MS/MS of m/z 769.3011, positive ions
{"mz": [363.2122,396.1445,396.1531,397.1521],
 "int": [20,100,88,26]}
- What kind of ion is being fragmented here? [2M+Na]+
- Give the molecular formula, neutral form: C20H24ClN3O2
- Instrument: Bruker timsTOF Pro 2
- Collision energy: 20 eV
- Collision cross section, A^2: 278.2
